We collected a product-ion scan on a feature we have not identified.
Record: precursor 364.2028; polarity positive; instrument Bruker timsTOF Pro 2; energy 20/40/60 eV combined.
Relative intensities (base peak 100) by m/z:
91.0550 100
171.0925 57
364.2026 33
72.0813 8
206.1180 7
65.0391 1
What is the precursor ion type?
[M+H]+
What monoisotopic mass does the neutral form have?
363.1947
Ion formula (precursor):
C22H26N3O2+
Which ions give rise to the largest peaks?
171.0925 C11H11N2+; 91.0550 C7H7+; 72.0813 C4H10N+
Based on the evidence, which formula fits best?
C22H25N3O2
What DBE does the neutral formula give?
12
Q: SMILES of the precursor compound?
CCN(Cc1nccn1Cc1ccccc1)CC1COc2ccccc2O1
